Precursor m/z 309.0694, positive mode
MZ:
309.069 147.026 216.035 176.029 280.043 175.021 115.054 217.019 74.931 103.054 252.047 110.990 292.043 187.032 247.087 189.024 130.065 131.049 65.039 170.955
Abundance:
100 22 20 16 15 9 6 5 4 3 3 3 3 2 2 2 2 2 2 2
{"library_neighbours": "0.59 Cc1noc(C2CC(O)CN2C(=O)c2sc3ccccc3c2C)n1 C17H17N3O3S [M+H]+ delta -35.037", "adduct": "[M+H-H2O]+", "formula": "C17H14N2O3S", "fragments": "176.029 C10H8OS+; 175.021 C10H7OS+; 147.026 C9H7S+", "smiles": "c1ccc(-c2ccc(C(O)CNc3nc4ccccc4o3)s2)o1", "instrument": "Orbitrap ID-X", "collision_energy": "stepped or merged NCE 20/45/60"}
